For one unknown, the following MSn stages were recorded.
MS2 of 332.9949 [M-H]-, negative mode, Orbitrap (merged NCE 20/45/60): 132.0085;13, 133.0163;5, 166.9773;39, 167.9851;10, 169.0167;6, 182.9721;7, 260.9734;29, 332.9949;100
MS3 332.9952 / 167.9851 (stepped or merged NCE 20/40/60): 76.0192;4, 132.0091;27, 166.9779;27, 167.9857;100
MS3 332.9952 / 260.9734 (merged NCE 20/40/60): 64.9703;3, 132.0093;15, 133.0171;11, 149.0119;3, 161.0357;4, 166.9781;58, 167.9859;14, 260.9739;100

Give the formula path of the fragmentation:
C11H10ClN2O6S-, minus C4H7NO4S gives C7H3ClNO2-
C11H10ClN2O6S-, minus C3H4O2 gives C8H6ClN2O4S-
{"formula": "C11H11ClN2O6S", "smiles": "CN(CCC(=O)O)S(=O)(=O)c1cc2oc(=O)[nH]c2cc1Cl", "name": "3-(N-methyl-5-chloro-2-oxo-2,3-dihydro-1,3-benzoxazole-6-sulfonamido)propanoic acid"}
